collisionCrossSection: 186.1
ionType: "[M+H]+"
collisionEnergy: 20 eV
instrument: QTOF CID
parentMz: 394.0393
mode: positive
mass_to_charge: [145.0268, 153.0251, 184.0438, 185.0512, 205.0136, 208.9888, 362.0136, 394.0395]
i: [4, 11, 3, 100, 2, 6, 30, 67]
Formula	C15H14F3NO4S2
Fragments	362.0136 C14H11F3NO3S2+, 145.0268 C7H4F3+
Neutral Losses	CH4O (methanol) to 362.0136
Smiles	COC(=O)c1c(NS(=O)(=O)c2ccccc2C(F)(F)F)sc(C)c1C
